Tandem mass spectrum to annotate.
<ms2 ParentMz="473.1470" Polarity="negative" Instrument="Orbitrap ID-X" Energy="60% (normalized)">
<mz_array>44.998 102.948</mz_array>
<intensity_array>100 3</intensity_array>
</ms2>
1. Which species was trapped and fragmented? [M+HCOO]-
2. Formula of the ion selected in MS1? C25H21N4O6-
3. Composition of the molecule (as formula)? C24H20N4O4
4. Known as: 2,6-bis(pyridin-3-ylmethyl)hexahydro-4,8-ethenopyrrolo[3,4-f]isoindole-1,3,5,7(2H,6H)-tetrone
5. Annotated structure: O=C1C2C3C=CC(C2C(=O)N1Cc1cccnc1)C1C(=O)N(Cc2cccnc2)C(=O)C31
